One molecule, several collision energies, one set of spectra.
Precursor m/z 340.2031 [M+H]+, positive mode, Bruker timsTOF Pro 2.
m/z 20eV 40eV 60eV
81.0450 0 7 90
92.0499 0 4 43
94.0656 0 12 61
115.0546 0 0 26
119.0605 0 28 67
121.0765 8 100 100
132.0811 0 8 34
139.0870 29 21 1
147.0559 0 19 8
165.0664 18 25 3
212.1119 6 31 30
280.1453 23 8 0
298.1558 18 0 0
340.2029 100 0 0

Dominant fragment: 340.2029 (C20H26N3O2+) at low energy, 121.0765 (C7H9N2+) at high energy.
Provide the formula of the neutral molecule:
C20H25N3O2
Structure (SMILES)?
CC(C)n1nccc1C1OCCC1C(=O)Nc1ccc2c(c1)CCC2
